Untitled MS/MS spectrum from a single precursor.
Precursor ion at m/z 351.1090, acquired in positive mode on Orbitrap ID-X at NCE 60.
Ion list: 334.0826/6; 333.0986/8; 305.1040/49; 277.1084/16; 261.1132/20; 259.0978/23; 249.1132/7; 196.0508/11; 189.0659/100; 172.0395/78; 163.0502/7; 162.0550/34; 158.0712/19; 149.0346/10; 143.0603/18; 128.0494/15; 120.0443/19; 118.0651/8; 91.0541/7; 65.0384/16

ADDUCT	[M+H]+
NEUTRAL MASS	350.1015
PRECURSOR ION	C18H15N4O4+
FRAGMENTS	305.1040 C17H13N4O2+; 277.1084 C16H13N4O+; 261.1132 C16H13N4+; 259.0978 C16H11N4+; 120.0443 C7H6NO+
FORMULA	C18H14N4O4
SMILES	O=C(O)c1ccc(Nc2ccnc(Nc3cccc(C(=O)O)c3)n2)cc1
